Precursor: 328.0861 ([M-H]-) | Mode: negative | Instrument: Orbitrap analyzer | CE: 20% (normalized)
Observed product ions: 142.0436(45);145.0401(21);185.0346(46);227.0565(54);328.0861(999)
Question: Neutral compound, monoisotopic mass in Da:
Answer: 329.0946
Question: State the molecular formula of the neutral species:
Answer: C15H15N5O2S
Question: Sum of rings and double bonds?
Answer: 11
Question: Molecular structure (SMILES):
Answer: CCCc1nnc(NC(=O)Cn2cnc3ccccc3c2=O)s1
Question: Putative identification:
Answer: 2-(4-Oxo-4H-quinazolin-3-yl)-N-(5-propyl-[1,3,4]thiadiazol-2-yl)-acetamide
